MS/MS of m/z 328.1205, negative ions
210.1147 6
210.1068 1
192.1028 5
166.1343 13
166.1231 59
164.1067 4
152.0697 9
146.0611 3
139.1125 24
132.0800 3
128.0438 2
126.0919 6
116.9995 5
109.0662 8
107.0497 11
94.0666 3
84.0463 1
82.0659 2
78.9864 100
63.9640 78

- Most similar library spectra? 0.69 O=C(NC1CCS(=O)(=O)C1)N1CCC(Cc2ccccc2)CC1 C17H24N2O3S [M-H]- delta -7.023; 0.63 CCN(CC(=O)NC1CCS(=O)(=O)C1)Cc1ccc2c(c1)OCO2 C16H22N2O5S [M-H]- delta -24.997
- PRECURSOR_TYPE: [M-H]-
- Which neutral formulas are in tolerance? C13H25F2NO2S2 (-5.2 ppm), C15H23NO5S (-5.8 ppm), C11H22ClF2N5S (+7.7 ppm); 44 CHNOPSFCl formulas within 10 ppm
- Deduce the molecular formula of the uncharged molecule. C15H23NO5S
- Ion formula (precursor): C15H22NO5S-
- SMILES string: O=C(C1CCC(C(=O)O)CC1)N(CC=C)C1CCS(=O)(=O)C1
- Which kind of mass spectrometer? Bruker timsTOF Pro 2
- Energy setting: 60 eV
- CCS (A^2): 171.9
